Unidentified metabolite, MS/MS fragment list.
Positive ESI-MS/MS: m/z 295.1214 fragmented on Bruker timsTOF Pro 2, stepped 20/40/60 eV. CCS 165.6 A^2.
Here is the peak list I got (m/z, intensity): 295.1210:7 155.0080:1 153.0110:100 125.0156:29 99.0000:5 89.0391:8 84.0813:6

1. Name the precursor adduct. [M+H]+
2. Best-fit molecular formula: C15H19ClN2O2
3. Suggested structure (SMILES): Cc1ccc(C(=O)N(C)C2CCCCNC2=O)c(Cl)c1
